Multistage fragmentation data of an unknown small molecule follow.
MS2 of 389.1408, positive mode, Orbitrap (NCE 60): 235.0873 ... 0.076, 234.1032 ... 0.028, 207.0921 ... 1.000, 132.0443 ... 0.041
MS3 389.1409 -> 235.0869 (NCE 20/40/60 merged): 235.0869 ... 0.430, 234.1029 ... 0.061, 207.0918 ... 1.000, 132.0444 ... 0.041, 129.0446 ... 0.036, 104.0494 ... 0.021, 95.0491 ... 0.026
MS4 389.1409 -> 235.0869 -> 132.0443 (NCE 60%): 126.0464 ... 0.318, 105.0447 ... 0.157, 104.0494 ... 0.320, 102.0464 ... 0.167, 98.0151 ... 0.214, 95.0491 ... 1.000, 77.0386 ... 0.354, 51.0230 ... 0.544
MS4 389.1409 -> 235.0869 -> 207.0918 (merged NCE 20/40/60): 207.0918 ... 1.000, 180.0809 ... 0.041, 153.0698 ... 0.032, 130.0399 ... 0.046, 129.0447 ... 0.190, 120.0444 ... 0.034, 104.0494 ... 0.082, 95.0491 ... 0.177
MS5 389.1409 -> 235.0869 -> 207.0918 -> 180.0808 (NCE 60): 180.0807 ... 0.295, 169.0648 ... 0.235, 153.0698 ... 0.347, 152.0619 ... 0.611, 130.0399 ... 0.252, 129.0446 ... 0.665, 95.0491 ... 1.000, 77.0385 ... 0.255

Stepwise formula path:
C22H18FN4O2+ -(C7H7FN2O)-> C15H11N2O+ -(C7H5N)-> C8H6NO+
C22H18FN4O2+ -(C7H7FN2O)-> C15H11N2O+ -(CO)-> C14H11N2+ -(CHN)-> C13H10N+
Adduct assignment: [M+H]+. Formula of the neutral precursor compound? C22H17FN4O2. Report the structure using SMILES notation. O=C(Nc1ccccc1F)NC1N=C(c2ccccc2)c2ccccc2NC1=O.
